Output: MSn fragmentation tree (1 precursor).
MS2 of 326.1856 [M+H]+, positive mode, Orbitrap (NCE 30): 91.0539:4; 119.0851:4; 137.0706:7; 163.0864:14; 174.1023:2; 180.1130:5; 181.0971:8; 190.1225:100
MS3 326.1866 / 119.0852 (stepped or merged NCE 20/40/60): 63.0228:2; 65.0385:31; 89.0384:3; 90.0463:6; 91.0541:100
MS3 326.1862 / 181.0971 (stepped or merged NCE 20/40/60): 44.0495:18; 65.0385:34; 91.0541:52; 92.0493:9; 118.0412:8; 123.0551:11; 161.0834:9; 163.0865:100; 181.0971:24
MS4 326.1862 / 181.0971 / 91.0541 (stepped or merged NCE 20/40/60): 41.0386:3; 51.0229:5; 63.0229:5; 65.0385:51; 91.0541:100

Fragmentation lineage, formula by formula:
C19H24N3O2+, minus C10H13N3O2 gives C9H11+
Molecular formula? C19H23N3O2
What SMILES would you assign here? CCC(C(=O)NCCn1cnc(C2CC2)cc1=O)c1ccccc1
What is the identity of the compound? N-[2-(4-cyclopropyl-6-oxo-1,6-dihydropyrimidin-1-yl)ethyl]-2-phenylbutanamide
